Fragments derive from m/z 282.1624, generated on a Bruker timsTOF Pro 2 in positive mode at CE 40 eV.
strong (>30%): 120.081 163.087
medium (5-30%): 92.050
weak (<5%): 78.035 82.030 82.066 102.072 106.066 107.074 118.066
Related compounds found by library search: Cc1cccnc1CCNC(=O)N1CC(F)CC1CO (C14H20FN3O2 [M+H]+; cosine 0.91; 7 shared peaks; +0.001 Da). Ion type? [M+H]+. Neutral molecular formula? C14H20FN3O2. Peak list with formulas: 163.087 C6H12FN2O2+; 120.081 C5H11FNO+; 107.074 C4H10FNO+; 102.072 C5H9FN+. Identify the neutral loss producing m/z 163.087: C8H9N. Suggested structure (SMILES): CC(CNC(=O)N1CC(F)CC1CO)c1ccccn1. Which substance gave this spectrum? 4-fluoro-2-(hydroxymethyl)-N-[2-(pyridin-2-yl)propyl]pyrrolidine-1-carboxamide.
